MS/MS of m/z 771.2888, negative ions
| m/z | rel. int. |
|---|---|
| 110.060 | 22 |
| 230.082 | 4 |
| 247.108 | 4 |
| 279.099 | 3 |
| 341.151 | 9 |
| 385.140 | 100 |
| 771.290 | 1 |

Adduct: [2M-H]-
Formula: C20H22N2O6
Groups: carboxylic acid; amide; lactam; methoxy; benzene ring; furan
Smiles: O=C(NCc1cc(C(=O)O)c(C)o1)C1CC(=O)N(Cc2ccc(OC)cc2)C1
Instrument: Bruker timsTOF Pro 2
Collision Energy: stepped 20/40/60 eV
Ccs: 266.3
